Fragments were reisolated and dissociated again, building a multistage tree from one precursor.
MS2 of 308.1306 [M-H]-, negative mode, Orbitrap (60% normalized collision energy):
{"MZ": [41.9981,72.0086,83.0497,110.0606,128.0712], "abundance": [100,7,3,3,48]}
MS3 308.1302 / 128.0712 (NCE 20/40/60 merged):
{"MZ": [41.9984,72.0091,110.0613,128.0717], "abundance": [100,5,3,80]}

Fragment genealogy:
C16H19FNO4-, minus C10H9FO2 gives C6H10NO2-
{"formula": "C16H20FNO4", "smiles": "O=C(O)C(CNC(=O)C1CCCCO1)Cc1cccc(F)c1"}
